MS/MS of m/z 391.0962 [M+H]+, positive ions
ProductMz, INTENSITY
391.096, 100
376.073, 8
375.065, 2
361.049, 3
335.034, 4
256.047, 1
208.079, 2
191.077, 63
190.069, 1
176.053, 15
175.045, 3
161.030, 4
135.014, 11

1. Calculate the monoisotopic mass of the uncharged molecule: 390.0883
2. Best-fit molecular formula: C16H20F2N2O3S2
3. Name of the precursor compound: 2-tert-butyl-6-{[2-(difluoromethyl)morpholin-4-yl]sulfonyl}-1,3-benzothiazole
4. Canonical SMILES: CC(C)(C)c1nc2ccc(S(=O)(=O)N3CCOC(C(F)F)C3)cc2s1
5. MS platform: Bruker timsTOF Pro 2
6. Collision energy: stepped 20/40/60 eV
7. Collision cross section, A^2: 194.3
